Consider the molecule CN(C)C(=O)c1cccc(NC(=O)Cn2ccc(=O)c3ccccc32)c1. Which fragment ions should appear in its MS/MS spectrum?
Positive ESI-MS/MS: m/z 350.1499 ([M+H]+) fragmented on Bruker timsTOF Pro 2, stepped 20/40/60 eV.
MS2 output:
**Strong (above 30% of base peak)** 350.152 [C20H20N3O3+]
**Medium (5-30%)** 104.050 [C7H6N+] 132.045 [C8H6NO+] 146.061 [C9H8NO+] 249.103 [C16H13N2O+] 277.098 [C17H13N2O2+] 287.082 [C18H11N2O2+] 305.093 [C18H13N2O3+]
Ion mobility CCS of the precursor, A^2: 173.8
